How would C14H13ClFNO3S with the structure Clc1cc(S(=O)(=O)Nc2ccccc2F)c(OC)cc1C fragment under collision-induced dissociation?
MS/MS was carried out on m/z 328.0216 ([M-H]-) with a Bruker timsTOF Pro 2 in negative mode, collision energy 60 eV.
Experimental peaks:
m/z (Th)|norm. int.|Ion
88.019|162|C6H2N-
89.027|690|C6H3N-
90.035|171|C6H4N-
109.033|222|
110.041|999|C6H5FN-
143.005|44|
144.025|44|
155.997|25|
164.053|30|
184.057|79|
187.970|47|C7H5ClO2S-
196.055|27|
212.051|201|
228.022|56|
232.031|27|
248.028|105|
